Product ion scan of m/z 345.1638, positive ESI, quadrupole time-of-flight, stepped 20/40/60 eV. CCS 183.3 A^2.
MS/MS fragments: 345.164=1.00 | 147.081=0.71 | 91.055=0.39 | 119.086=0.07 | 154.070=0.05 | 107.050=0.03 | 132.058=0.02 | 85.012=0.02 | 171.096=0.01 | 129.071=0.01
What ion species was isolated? [M+H]+. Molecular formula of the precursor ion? C19H25N2O2S+. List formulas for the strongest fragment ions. 147.081 C10H11O+; 119.086 C9H11+; 91.055 C7H7+. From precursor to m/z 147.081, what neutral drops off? C9H14N2OS. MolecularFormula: C19H24N2O2S. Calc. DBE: 9. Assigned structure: CC(C)c1nc(CCNC(=O)C2(C)CCOc3ccccc32)cs1.
